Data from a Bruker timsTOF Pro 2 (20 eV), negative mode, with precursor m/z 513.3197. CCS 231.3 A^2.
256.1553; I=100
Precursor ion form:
[2M-H]-
Best-fit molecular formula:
C13H23NO4
Q: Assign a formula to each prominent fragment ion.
256.1553 C13H22NO4-
